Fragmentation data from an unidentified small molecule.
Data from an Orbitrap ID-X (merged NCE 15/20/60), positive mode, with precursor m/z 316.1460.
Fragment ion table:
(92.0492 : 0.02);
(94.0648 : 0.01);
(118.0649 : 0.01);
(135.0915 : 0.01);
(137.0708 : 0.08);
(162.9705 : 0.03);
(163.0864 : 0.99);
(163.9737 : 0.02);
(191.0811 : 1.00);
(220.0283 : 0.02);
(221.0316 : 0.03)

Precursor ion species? [M+H]+
Mass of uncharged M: 315.1383
Can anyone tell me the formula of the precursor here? C17H19FN3O2+
Which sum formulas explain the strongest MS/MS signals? 191.0811 C10H11N2O2+, 163.0864 C9H11N2O+, 137.0708 C7H9N2O+
Any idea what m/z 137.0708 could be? C7H9N2O+
Determine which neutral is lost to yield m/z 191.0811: C7H8FN
Empirical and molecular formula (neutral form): C17H18FN3O2
Total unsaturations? 10
Groups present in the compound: amide; benzene ring; aryl fluoride
Report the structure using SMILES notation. Cc1ccc(F)cc1NC(=O)C(C)n1nc2c(cc1=O)CCC2
